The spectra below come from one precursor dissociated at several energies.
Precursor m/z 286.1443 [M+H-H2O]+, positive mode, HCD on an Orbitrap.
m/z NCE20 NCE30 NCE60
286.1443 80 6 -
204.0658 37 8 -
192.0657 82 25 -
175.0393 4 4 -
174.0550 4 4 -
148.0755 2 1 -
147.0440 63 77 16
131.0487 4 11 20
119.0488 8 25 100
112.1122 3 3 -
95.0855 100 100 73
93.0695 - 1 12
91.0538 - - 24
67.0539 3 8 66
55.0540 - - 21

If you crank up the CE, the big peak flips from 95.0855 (C7H11+) to 119.0488 (C8H7O+).
1. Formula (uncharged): C17H21NO4
2. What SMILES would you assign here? O=C1OC(C(=O)NCC2(O)CCCCC2)Cc2ccccc21
